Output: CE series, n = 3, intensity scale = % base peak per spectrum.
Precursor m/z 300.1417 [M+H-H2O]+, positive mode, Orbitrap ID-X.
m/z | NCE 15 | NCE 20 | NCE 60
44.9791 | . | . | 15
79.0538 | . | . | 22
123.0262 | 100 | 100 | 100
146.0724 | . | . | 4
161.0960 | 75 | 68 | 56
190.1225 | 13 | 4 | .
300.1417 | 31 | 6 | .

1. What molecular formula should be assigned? C18H23NO2S
2. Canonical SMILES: CC(C)(C)c1ccc(C(=O)NCCC(O)c2cccs2)cc1
